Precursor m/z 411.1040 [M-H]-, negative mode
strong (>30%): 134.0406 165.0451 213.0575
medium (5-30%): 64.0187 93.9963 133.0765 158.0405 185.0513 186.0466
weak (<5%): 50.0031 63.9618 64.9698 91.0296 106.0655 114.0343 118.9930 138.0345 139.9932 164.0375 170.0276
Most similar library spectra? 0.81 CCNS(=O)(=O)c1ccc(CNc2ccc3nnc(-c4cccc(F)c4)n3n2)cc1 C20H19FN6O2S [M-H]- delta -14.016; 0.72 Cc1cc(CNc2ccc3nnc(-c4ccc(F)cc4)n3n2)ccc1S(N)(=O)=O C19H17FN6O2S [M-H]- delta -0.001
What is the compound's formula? C19H17FN6O2S
SMILES: CNS(=O)(=O)c1ccc(CNc2ccc3nnc(-c4ccccc4F)n3n2)cc1
Instrument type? Orbitrap ID-X
CE: 60% (normalized)
